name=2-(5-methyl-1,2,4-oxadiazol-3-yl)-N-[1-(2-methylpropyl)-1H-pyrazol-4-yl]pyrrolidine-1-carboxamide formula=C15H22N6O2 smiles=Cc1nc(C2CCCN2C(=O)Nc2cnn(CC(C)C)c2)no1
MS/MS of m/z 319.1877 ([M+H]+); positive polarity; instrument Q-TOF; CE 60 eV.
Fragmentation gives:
TALL [over 30%]: 70.0653 [C4H8N+] / 110.0353 [C4H4N3O+]. MEDIUM [5 to 30%]: 68.0498 [C4H6N+] / 78.0339 [C5H4N+] / 82.0400 [C3H4N3+] / 97.0398 [C4H5N2O+]. SHORT [up to 5%]: 82.0526 [C4H6N2+] / 95.0606 [C5H7N2+] / 138.0664 [C6H8N3O+].
Ion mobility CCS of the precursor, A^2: 181.9
